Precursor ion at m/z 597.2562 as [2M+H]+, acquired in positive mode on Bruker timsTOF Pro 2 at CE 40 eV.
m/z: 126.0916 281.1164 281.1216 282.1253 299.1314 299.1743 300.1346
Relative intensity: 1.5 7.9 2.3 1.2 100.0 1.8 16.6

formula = C13H16F2N4O2
fragments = 299.1314 C13H17F2N4O2+
smiles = CN1CCC(CNC(=O)c2cc(C(F)F)ncn2)CC1=O
